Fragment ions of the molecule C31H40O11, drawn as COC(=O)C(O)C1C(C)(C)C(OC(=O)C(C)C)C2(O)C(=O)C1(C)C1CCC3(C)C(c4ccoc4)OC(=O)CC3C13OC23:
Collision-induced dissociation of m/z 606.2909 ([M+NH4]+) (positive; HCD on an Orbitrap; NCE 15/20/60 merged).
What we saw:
BEGIN PEAKS
67.054/37 <C5H7+>
95.049/100 <C6H7O+>
155.070/92 <C8H11O3+>
163.075/18 <C10H11O2+>
223.097/17 <C12H15O4+>
243.102/17 <C15H15O3+>
377.176/18 <C24H25O4+>
395.187/28 <C24H27O5+>
405.160/24
405.165/28
423.182/28 <C25H27O6+>
437.198/18 <C26H29O6+>
455.208/26 <C26H31O7+>
465.192/58 <C27H29O7+>
483.202/73 <C27H31O8+>
501.212/44 <C27H33O9+>
END PEAKS
